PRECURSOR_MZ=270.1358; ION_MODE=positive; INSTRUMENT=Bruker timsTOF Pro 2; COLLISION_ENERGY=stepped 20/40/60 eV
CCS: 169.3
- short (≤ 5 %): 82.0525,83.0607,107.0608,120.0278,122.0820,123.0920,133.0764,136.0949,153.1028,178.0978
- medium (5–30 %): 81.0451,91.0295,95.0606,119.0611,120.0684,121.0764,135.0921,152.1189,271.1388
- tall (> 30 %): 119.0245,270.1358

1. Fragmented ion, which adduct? [M+H]+
2. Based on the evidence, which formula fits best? C14H15N5O
3. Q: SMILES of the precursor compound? N#Cc1cc(C(=O)NCC2CCc3nccn3C2)c[nH]1
